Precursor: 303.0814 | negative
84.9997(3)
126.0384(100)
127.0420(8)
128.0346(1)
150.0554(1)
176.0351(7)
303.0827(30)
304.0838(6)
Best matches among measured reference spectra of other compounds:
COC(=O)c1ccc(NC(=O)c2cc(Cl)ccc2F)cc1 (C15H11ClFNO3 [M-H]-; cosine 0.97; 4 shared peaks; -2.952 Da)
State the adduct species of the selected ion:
[M-H]-
Anyone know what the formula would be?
C15H16N2O3S
Structure, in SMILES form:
C(=O)(Cc1csc(CC)n1)Nc1ccc(C)c(C(=O)O)c1
Which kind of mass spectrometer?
Bruker timsTOF Pro 2
Collision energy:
20 eV
Collision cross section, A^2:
171.3
